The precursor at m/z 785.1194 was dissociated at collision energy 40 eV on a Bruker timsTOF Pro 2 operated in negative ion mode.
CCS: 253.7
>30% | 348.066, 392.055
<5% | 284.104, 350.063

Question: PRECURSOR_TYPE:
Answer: [2M-H]-
Question: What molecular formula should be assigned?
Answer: C14H17F2N3O4S2
Question: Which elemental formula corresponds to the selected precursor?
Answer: C28H33F4N6O8S4-
